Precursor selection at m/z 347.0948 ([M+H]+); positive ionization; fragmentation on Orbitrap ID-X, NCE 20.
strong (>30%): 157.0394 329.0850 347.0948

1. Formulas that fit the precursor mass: C9H18ClF2N6O2P (-3.0 ppm), C10H18Cl2F2N6O (-3.5 ppm), C19H14N4OS (-3.8 ppm); 53 CHNOPSFCl formulas within 5 ppm
2. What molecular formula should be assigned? C19H14N4OS
3. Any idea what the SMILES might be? Cc1nc(-c2ccccc2NC(=O)c2ccc3nccnc3c2)cs1
